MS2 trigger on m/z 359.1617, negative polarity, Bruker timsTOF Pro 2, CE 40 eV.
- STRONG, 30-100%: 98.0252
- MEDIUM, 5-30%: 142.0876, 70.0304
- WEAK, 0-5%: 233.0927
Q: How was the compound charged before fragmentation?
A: [M-H]-
Q: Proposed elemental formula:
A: C19H24N2O5
Q: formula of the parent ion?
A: C19H23N2O5-
Q: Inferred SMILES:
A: COc1ccc(N2CC(C(=O)NC3(CC(=O)O)CCCC3)CC2=O)cc1
